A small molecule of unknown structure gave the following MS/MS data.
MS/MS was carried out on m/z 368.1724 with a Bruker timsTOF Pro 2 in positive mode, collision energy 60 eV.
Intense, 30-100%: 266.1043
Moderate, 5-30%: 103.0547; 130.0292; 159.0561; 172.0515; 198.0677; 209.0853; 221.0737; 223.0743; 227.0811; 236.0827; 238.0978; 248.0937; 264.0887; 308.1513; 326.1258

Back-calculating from [M+H]+, 368.1724 - 1.0073 yields a neutral mass of 367.1651 Da.
For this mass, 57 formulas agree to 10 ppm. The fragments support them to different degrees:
C10H23FN9O3P +1.6 ppm, 82%
C19H21N5O3 +1.9 ppm, 98%
C13H22N9O2P +4.7 ppm, 97%
Equal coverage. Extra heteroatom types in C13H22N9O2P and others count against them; C19H21N5O3 stands (+1.9 ppm, RDBE 12).
Annotated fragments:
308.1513 C17H18N5O+, loss of C2H4O2
266.1043 C14H12N5O+, loss of C5H10O2
264.0887 C14H10N5O+, loss of C5H12O2
248.0937 C14H10N5+, loss of C5H12O3
130.0292 C8H4NO+, loss of C11H18N4O2
Our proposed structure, CCCn1nc(-c2nnc3n2CCC(C(=O)OC)C3)c2ccccc2c1=O, matches the formula C19H21N5O3.
